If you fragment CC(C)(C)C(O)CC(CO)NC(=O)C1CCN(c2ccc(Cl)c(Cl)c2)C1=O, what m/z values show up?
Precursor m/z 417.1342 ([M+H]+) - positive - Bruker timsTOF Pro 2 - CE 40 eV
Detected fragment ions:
255.994 100
227.998 69
109.102 65
297.020 56
273.020 17
110.060 10
255.009 10
81.070 9
269.025 8
279.010 7
173.988 6
Ion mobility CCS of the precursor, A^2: 206.1
